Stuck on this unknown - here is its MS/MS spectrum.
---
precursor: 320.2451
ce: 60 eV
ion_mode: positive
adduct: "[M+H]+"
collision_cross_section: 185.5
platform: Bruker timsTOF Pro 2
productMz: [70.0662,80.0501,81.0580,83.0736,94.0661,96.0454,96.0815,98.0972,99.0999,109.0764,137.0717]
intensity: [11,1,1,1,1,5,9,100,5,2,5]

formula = C17H29N5O
smiles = COc1ncc(CN2CCN(C3CCCN(C)C3)CC2)c(C)n1
name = 2-methoxy-4-methyl-5-{[4-(1-methylpiperidin-3-yl)piperazin-1-yl]methyl}pyrimidine
